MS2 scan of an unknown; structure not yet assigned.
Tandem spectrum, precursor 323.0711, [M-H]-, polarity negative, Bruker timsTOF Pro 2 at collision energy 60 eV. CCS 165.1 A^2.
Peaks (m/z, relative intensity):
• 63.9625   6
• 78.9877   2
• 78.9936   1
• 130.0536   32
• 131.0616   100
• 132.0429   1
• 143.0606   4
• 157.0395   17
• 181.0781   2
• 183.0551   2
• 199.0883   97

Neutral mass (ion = [M-H]-): 323.0711 + 1.0073 = 324.0784 Da.
Taking C14H16N2O5S from the 87 candidates at 10 ppm (+1.2 ppm error, RDBE 8).
Subformula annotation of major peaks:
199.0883 C12H11N2O-, loss of C2H4O4S
157.0395 C9H5N2O-, loss of C5H10O4S
143.0606 C9H7N2-, loss of C5H8O5S
131.0616 C8H7N2-, loss of C6H8O5S
130.0536 C8H6N2-, loss of C6H9O5S
63.9625 O2S-, loss of C14H15N2O3
Substructures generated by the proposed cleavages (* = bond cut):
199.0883 *C1CC1C(=O)Nc1cccc2c1CCN2*
157.0395 *C(=O)Nc1cccc2c1CCN2*
131.0616 *Nc1cccc2c1CCN2*
130.0536 *Nc1cccc2c1CCN2*
Answer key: 2-[(1-methanesulfonyl-2,3-dihydro-1H-indol-4-yl)carbamoyl]cyclopropane-1-carboxylic acid (C14H16N2O5S); SMILES C1(C(=O)O)CC1C(=O)Nc1cccc2c1CCN2S(C)(=O)=O
